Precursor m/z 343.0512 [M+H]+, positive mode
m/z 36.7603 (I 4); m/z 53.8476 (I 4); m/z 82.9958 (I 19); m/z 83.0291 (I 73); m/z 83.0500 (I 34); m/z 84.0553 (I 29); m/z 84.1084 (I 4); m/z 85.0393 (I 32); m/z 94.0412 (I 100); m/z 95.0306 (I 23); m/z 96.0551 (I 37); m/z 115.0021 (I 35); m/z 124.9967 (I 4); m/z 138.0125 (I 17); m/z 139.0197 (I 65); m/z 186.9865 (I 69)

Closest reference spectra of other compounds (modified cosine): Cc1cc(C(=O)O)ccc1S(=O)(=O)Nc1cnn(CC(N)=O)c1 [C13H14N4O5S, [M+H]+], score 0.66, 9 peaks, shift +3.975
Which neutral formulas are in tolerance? C12H11FN4O5S (+1.5 ppm), C13H12F2N4OS2 (+5.4 ppm), C14H14O8S (+8.7 ppm); 130 CHNOPSFCl formulas within 10 ppm
Candidate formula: C12H11FN4O5S
Note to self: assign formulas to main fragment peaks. 186.9865 C7H4FO3S+; 139.0197 C7H4FO2+; 96.0551 C4H6N3+
SMILES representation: NC(=O)Cn1cc(NS(=O)(=O)c2cc(F)cc(C(=O)O)c2)cn1
MS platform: Bruker timsTOF Pro 2
Collision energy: 60 eV
Collision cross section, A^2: 239.3
